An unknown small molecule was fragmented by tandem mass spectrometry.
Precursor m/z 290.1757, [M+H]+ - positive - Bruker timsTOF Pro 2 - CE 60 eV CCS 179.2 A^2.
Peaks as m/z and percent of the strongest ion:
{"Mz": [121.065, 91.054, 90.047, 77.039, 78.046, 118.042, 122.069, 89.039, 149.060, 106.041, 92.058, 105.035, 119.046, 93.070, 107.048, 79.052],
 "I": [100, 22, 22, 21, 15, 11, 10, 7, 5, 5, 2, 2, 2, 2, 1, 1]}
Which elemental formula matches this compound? C17H23NO3. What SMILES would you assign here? COC(=O)c1ccc(CNC(=O)CC2CCCCC2)cc1.
